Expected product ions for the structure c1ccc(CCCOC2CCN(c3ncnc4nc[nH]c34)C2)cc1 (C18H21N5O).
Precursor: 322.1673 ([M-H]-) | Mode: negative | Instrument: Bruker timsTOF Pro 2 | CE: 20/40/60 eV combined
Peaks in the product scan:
Small, below 5%: [118.029, 133.068, 117.019]
Medium, 5-30%: [184.063]
Large, above 30% of base peak: [322.167, 186.078]
